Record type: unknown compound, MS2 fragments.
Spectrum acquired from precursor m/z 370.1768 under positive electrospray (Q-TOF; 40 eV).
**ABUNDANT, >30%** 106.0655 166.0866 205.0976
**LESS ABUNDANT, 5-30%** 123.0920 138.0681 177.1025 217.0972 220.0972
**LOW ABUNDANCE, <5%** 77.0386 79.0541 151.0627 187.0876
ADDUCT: [M+H]+
FORMULA: C20H23N3O4
GROUPS: amide; lactam; methoxy; benzene ring; pyridine
NAME: 1-(3,5-dimethoxyphenyl)-N-[(6-methylpyridin-2-yl)methyl]-5-oxopyrrolidine-3-carboxamide
SMILES: COc1cc(OC)cc(N2CC(C(=O)NCc3cccc(C)n3)CC2=O)c1
